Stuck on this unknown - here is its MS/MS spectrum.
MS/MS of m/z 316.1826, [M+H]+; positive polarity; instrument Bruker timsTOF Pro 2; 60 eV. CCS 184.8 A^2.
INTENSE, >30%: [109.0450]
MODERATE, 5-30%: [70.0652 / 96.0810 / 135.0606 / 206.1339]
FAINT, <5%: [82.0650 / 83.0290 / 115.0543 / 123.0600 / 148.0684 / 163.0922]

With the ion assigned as [M+H]+, the free molecule has mass 316.1826 - 1.0073 = 315.1753.
Accurate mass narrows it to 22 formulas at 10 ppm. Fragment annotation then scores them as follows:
C15H23F2N3O2 -1.6 ppm, 98%
C18H22FN3O +2.0 ppm, 100%
C16H27FNO2P -3.2 ppm, 98%
C11H19F2N9 +6.9 ppm, 100%
C15H26FN3OS -8.7 ppm, 98%
C18H22FN3O and C11H19F2N9 tie on the fragments. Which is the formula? C18H22FN3O (+2.0 ppm, RDBE 9).
How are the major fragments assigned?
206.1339 C13H17FN+, loss of C5H6N2O
135.0606 C9H8F+, loss of C9H15N3O
123.0600 C8H8F+, loss of C10H15N3O
109.0450 C7H6F+, loss of C11H17N3O; fluorobenzyl
96.0810 C6H10N+, loss of C12H13FN2O
82.0650 C5H8N+, loss of C13H15FN2O
70.0652 C4H8N+, loss of C14H15FN2O
Explained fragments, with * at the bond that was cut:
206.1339 *CN1CCC(Cc2ccc(F)cc2)CC1
123.0600 *C(*)Cc1ccc(F)cc1
109.0450 *Cc1ccc(F)cc1
82.0650 *C1CCN(*)CC1
Identified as C1(c2nnc(CN3CCC(Cc4ccc(F)cc4)CC3)o2)CC1 (molecular formula C18H22FN3O).
